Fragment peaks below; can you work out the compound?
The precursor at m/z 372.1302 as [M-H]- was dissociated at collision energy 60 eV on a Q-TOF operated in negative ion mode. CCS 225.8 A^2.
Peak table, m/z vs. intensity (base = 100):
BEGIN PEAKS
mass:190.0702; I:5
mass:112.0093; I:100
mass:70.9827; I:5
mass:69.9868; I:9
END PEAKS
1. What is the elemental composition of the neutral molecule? C18H20FN5OS
2. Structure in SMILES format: Cc1cccc(Cc2sc(NC(=O)Nc3cnn(CCF)c3)nc2C)c1
